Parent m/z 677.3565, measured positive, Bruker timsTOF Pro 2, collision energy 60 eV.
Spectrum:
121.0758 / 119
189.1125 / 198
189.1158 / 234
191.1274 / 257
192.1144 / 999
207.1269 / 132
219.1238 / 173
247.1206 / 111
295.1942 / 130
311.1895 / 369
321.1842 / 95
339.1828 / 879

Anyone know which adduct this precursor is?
[2M+H]+
Uncharged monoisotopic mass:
338.1743
Composition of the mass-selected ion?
C38H45N8O4+
Which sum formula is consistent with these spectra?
C19H22N4O2
Total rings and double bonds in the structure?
11
Deduced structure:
Cc1ccccc1C1C(=O)NCCN1C(=O)c1cc(N(C)C)ccn1
Putative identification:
4-[4-(dimethylamino)pyridine-2-carbonyl]-3-(2-methylphenyl)piperazin-2-one
